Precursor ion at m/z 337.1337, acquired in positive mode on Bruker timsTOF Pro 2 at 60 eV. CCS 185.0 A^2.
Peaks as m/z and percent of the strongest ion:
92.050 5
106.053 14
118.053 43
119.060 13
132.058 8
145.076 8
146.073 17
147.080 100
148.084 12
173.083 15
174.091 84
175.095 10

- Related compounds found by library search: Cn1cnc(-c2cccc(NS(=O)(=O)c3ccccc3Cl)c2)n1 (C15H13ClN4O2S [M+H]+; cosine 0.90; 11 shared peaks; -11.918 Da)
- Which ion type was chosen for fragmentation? [M+H]+
- Empirical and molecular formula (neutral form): C15H20N4O3S
- Main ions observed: 173.083 C9H9N4+, 146.073 C8H8N3+, 92.050 C6H6N+
- Identify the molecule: N-[3-(1-methyl-1H-1,2,4-triazol-3-yl)phenyl]-1-(oxan-2-yl)methanesulfonamide
- Top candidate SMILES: Cn1cnc(-c2cccc(NS(=O)(=O)CC3CCCCO3)c2)n1
